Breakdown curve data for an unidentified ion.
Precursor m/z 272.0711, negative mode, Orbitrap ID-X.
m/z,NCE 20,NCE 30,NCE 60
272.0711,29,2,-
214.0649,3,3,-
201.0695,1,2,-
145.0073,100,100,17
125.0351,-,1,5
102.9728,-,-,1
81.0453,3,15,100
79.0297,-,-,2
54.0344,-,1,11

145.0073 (C4H5N2O2S-) dominates at low energy and 81.0453 (C4H5N2-) at high energy.
Adduct: [M-H]-
Fragments: 145.0073 C4H5N2O2S-; 81.0453 C4H5N2-; 54.0344 C3H4N-
Formula: C10H15N3O4S
Smiles: Cn1cc(S(=O)(=O)N(CC(=O)O)CC2CC2)cn1
